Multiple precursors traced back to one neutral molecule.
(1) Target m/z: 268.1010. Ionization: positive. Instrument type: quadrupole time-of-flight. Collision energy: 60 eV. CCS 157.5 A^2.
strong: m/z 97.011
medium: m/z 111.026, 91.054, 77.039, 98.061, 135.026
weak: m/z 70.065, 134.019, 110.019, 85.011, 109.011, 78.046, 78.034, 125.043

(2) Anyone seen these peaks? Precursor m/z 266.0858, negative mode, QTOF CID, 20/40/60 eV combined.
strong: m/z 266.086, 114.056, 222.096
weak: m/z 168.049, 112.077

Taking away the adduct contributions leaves 267.0937 from 268.1010 as [M+H]+, 267.0931 from 266.0858 as [M-H]-.
1. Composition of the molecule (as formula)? C13H17NO3S
2. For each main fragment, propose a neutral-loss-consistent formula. from the [M-H]- precursor, 222.096 C12H16NOS-; 168.049 C8H10NOS-; 114.056 C5H8NO2-
3. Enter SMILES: c1ccc(CCCC(=O)N2CCC(C(=O)O)C2)s1
